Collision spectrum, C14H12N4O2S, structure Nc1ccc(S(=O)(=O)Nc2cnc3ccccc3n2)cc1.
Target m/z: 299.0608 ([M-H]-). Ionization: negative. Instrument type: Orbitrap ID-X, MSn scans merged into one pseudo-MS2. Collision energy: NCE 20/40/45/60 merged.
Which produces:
117.0456 15
142.0408 18 C8H4N3-
143.0484 3 C8H5N3-
144.0565 40 C8H6N3-
208.0874 9
233.0823 3
235.0981 2
299.0593 100 C14H11N4O2S-
